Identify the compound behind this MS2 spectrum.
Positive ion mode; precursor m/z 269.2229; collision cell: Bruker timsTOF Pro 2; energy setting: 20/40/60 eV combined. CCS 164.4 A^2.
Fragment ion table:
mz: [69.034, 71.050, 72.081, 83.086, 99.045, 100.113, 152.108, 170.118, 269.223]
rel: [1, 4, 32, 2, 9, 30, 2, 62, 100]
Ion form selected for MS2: [M+H]+. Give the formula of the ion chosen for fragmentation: C15H29N2O2+. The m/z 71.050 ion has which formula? C4H7O+. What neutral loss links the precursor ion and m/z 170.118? C6H13N. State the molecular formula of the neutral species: C15H28N2O2. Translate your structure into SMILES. C1CCC(C)CN1C(C)(C)CNC(=O)C1CCOC1.
